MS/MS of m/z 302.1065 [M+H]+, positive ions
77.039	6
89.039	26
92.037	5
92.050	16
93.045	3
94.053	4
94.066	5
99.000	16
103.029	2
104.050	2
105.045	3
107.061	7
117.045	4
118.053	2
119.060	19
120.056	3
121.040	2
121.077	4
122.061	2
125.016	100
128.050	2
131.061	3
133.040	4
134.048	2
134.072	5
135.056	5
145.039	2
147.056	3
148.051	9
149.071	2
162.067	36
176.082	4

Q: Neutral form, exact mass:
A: 301.0982
Q: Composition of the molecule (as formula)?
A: C16H16ClN3O
Q: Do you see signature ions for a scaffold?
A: 125.016 = chlorobenzyl; 77.039 = phenyl
Q: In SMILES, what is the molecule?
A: CN(Cc1ccccc1Cl)C(=O)c1cncnc1C1CC1
Q: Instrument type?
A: Bruker timsTOF Pro 2
Q: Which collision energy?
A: 60 eV
Q: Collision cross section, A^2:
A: 166.5
